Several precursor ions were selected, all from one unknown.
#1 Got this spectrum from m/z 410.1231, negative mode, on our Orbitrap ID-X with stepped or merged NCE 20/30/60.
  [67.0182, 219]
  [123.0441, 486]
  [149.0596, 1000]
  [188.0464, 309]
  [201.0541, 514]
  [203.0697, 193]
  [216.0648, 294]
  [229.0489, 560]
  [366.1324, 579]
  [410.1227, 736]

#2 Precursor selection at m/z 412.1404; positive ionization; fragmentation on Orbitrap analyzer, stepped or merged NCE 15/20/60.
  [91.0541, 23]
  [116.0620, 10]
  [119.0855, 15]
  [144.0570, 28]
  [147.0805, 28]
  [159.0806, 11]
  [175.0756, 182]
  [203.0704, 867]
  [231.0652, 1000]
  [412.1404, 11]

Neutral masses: 411.1304 from 410.1231 as [M-H]-, 411.1331 from 412.1404 as [M+H]+.
- Formula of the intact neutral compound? C22H21NO7
- Fragment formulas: from the [M-H]- precursor, 366.1324 C21H20NO5-, 229.0489 C13H9O4-, 201.0541 C12H9O3-, 188.0464 C11H8O3-, 149.0596 C9H9O2-
- Compound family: Organic acids and derivatives > Carboxylic acids and derivatives > Amino acids, peptides, and analogues
- Candidate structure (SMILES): Cc1cc(O)c2c(C)c(CC(=O)NC(Cc3ccc(O)cc3)C(=O)O)c(=O)oc2c1
- What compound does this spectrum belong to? EiM07-29502
